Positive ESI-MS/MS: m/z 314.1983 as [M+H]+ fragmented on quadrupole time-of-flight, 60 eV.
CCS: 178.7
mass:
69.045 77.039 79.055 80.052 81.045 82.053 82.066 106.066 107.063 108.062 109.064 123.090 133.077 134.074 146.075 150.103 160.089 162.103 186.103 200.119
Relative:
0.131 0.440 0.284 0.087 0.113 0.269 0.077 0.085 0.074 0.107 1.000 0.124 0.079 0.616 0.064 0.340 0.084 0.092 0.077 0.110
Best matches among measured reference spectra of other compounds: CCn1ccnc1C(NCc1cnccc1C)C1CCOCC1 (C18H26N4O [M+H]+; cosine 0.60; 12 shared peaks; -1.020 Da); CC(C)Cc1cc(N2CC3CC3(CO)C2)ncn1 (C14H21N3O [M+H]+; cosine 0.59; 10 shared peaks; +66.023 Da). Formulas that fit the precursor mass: C17H23N5O (+2.4 ppm), C15H28N3O2P (-2.8 ppm), C12H29FN3O3P (-6.5 ppm), C12H23F4N5 (+6.6 ppm); 16 CHNOPSFCl formulas within 10 ppm. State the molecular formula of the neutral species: C17H23N5O. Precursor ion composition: C17H24N5O+. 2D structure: OC1CC(Cn2cccn2)CC1Nc1cc(CC2CC2)ncn1.
